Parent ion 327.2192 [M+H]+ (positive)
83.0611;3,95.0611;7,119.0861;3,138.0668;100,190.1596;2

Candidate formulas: C16H27FN4O2 (+0.4 ppm), C11H28ClFN8 (+3.0 ppm), C19H26N4O (+3.9 ppm), C11H30N6O3S (+5.9 ppm), C13H31FN4O2S (-10.0 ppm); 19 CHNOPSFCl formulas within 10 ppm
So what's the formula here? C19H26N4O
Q: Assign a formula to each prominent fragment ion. 138.0668 C6H8N3O+, 119.0861 C9H11+, 95.0611 C5H7N2+
SMILES: CCc1ccc(C2CCCN(C(=O)NCc3cncn3C)C2)cc1
MS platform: Bruker timsTOF Pro 2
CE: 40 eV
